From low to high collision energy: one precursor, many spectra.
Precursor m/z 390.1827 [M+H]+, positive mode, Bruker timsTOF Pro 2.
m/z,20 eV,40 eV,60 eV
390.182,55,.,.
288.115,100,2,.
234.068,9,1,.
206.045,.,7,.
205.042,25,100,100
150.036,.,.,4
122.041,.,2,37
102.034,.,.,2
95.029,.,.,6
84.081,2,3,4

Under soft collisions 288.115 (C15H15FN3O2+) leads; under hard collisions 205.042 (C10H6FN2O2+) leads.
So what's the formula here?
C20H24FN3O4
Any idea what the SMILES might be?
O=C(c1nn(-c2ccccc2F)cc1O)N1CCC(OCC2CCCO2)CC1
Compound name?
1-(2-fluorophenyl)-3-{4-[(oxolan-2-yl)methoxy]piperidine-1-carbonyl}-1H-pyrazol-4-ol
